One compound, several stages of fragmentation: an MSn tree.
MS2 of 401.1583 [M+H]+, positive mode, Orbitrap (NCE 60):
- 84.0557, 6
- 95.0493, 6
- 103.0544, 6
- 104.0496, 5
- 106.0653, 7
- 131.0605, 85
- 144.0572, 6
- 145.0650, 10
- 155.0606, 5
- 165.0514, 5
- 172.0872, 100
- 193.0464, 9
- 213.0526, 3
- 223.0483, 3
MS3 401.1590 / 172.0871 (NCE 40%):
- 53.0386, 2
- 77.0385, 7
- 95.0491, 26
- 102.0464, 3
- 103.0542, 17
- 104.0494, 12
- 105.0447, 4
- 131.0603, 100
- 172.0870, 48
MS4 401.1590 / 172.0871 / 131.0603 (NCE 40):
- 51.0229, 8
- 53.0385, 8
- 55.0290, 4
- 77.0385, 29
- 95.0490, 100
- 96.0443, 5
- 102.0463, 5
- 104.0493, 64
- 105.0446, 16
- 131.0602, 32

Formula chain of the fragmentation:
C21H20F3N4O+, minus C11H10F3NO gives C10H10N3+, minus C2H3N gives C8H7N2+
- Assigned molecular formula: C21H19F3N4O
- Resolved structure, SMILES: Cc1nc(C(NC(=O)C2CC2c2ccc(C(F)(F)F)cc2)c2ccccc2)n[nH]1
